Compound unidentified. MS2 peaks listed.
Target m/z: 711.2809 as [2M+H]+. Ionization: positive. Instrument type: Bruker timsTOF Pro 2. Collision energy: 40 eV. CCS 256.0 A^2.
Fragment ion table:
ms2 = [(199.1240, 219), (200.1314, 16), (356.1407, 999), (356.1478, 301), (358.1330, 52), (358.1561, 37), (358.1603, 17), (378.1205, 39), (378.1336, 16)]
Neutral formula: C19H21N3O2S. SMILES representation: N#Cc1cccc(CN2CCC(NS(=O)(=O)c3ccccc3)CC2)c1. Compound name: N-{1-[(3-cyanophenyl)methyl]piperidin-4-yl}benzenesulfonamide.
